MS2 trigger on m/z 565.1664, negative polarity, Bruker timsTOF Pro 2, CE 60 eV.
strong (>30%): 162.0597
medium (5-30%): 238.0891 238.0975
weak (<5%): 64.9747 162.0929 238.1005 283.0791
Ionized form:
[2M-H]-
Molecular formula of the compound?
C13H17NO4S
Proposed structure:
O=C(O)c1cccc(S(=O)(=O)N2CCCCCC2)c1
